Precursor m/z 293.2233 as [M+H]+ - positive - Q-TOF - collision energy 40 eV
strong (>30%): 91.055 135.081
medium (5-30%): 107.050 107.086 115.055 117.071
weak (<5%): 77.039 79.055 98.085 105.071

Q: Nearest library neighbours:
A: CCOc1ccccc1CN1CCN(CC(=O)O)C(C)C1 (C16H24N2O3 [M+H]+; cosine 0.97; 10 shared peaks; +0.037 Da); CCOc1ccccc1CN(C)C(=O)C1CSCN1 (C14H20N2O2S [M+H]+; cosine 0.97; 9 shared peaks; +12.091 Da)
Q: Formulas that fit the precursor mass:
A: C15H33O3P (-2.4 ppm), C17H28N2O2 (+3.2 ppm), C12H29ClN6 (+6.2 ppm), C10H25FN8O (+8.5 ppm), C12H26F2N6 (-9.2 ppm); 9 CHNOPSFCl formulas within 10 ppm
Q: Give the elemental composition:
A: C17H28N2O2
Q: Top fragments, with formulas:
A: 135.081 C9H11O+; 117.071 C9H9+; 107.086 C8H11+; 107.050 C7H7O+; 91.055 C7H7+
Q: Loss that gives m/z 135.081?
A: C8H18N2O
Q: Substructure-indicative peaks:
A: 91.055 = benzyl/tropylium, 77.039 = phenyl
Q: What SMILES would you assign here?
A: CCOc1ccccc1CN1CCN(CCCO)C(C)C1
